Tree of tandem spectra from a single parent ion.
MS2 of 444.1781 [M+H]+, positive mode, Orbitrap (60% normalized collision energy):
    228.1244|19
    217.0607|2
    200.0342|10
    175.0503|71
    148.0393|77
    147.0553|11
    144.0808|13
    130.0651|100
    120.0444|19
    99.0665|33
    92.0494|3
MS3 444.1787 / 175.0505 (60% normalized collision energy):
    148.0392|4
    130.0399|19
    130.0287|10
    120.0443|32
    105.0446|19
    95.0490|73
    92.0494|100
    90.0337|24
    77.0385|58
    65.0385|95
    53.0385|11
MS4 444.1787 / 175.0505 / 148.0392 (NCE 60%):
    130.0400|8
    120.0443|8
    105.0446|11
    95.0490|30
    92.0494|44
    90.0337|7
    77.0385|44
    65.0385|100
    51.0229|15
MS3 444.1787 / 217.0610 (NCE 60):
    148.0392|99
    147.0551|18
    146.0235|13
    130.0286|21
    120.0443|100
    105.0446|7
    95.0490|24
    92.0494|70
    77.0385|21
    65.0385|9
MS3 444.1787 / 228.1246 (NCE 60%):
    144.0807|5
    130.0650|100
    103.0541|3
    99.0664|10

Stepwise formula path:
C23H22N7O3+, minus C14H15N5O gives C9H7N2O2+, minus CHN gives C8H6NO2+
C23H22N7O3+, minus C12H13N5 gives C11H9N2O3+
C23H22N7O3+, minus C11H8N2O3 gives C12H14N5+
What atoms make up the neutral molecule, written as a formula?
C23H21N7O3
Proposed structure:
O=C(CC1NC(=O)c2ccccc2NC1=O)Nc1n[nH]c(CCc2c[nH]c3ccccc23)n1
